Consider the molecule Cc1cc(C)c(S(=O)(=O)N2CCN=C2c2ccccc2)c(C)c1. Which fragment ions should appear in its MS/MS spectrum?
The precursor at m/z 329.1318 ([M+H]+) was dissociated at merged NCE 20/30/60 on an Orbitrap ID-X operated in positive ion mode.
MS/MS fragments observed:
[91.054/32, 102.091/10, 117.069/10 C9H9+, 119.085/100 C9H11+, 137.096/32, 145.076/18 C9H9N2+, 147.091/46 C9H11N2+, 329.131/69 C18H21N2O2S+]
